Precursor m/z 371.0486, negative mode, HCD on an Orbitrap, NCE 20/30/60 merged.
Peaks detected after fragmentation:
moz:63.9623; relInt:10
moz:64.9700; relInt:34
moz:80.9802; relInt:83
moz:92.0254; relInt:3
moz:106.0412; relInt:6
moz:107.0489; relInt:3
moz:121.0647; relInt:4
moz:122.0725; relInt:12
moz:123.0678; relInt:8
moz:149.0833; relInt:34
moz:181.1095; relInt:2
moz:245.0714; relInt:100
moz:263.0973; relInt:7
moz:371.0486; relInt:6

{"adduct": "[M-H]-", "formula": "C13H16N4O5S2", "smiles": "COCCn1nnc2c1CCN(S(=O)(=O)c1cc(C(=O)O)cs1)C2"}
